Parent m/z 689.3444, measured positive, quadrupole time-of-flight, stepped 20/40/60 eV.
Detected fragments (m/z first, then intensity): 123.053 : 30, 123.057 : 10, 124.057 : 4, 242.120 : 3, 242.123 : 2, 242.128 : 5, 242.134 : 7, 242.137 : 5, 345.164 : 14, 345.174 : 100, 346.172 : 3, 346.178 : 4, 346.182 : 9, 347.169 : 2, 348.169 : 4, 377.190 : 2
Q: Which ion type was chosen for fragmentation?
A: [2M+H]+
Q: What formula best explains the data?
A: C18H24N4OS
Q: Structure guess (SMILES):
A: Cc1ccc(CN2CCSCC2)cc1NC(=O)c1cnn(C)c1C
Q: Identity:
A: 1,5-dimethyl-N-{2-methyl-5-[(thiomorpholin-4-yl)methyl]phenyl}-1H-pyrazole-4-carboxamide
